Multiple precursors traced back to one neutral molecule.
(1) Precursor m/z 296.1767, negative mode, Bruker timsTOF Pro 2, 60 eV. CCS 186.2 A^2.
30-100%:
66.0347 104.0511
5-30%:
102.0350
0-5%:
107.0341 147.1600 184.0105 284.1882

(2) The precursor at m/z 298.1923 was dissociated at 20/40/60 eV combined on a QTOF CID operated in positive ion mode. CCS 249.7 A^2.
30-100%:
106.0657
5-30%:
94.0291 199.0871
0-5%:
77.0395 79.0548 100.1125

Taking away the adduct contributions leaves 297.1840 from 296.1767 as [M-H]-, 297.1850 from 298.1923 as [M+H]+.
- Chemical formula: C18H23N3O
- Assign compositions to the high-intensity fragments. from the [M-H]- precursor, 104.0511 C7H6N-; 102.0350 C7H4N-; 66.0347 C4H4N-
- Annotated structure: CC1CCCCN1Cc1ccc(NC(=O)c2cc[nH]c2)cc1
